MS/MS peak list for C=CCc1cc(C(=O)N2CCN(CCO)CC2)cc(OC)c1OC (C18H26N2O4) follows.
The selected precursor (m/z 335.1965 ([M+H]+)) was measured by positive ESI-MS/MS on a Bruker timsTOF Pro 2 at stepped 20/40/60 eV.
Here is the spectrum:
91.0552 6 C7H7+
103.0554 4 C8H7+
113.1083 2 C6H13N2+
115.0552 6 C9H7+
117.0707 3 C9H9+
119.0502 4 C8H7O+
131.0500 7 C9H7O+
133.0655 4 C9H9O+
145.0655 2 C10H9O+
146.0734 7 C10H10O+
147.0451 3 C9H7O2+
162.0683 3 C10H10O2+
205.0871 100 C12H13O3+
335.1970 11 C18H27N2O4+
